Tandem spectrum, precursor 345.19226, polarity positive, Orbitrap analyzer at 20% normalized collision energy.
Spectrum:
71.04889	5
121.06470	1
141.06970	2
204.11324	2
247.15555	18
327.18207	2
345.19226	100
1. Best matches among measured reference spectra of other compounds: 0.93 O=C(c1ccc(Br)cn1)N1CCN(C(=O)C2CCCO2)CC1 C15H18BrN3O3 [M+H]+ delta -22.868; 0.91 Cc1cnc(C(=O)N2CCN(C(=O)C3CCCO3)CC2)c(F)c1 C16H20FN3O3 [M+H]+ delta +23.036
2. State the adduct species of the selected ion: [M+H]+
3. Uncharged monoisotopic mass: 344.1848
4. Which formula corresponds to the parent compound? C18H24N4O3
5. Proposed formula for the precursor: C18H25N4O3+
6. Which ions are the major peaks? 247.15555 C13H19N4O+, 71.04889 C4H7O+
7. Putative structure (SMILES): Cc1cc(C(=O)N2CCN(C(=O)C3CCCO3)CC2)nc(C2CC2)n1
